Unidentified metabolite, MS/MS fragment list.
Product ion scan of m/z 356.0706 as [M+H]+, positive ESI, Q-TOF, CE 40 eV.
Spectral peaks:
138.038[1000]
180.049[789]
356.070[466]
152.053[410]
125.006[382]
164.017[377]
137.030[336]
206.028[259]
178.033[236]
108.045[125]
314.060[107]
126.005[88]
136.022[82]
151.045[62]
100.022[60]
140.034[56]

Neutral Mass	355.0627
Precursor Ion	C17H14N3O4S+
Fragments	180.049 C9H10NOS+, 152.053 C8H10NS+, 138.038 C7H8NS+
Formula	C17H13N3O4S
Smiles	Cc1ccc(-c2nc(C)c(C(=O)Nc3ccc4oc(=O)[nH]c4c3)s2)o1
